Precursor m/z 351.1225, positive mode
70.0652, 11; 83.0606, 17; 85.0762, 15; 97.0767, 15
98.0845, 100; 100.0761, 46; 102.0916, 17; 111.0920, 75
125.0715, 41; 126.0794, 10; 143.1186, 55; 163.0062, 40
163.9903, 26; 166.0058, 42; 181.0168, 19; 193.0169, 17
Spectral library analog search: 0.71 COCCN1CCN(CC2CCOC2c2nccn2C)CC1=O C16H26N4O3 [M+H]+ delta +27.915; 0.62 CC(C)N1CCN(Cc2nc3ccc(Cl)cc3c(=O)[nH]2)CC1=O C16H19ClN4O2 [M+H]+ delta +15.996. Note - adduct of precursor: [M+H]+. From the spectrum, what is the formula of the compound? C16H19ClN4O3. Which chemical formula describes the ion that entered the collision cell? C16H20ClN4O3+. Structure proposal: COCCN1CCN(Cc2nc3ccc(Cl)cc3c(=O)[nH]2)CC1=O. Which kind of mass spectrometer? Bruker timsTOF Pro 2. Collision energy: 60 eV. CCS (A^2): 183.7.
